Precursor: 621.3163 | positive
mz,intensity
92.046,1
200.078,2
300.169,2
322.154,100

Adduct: [2M+Na]+
Neutral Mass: 299.1634
Formula: C17H21N3O2
Precursor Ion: C34H42N6NaO4+
Fragments: 322.154 C17H21N3NaO2+
Smiles: COc1ccccc1CC1CCCN(C(=O)c2cc[nH]n2)C1
Instrument: Bruker timsTOF Pro 2
Collision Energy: 60 eV
Ccs: 250.2
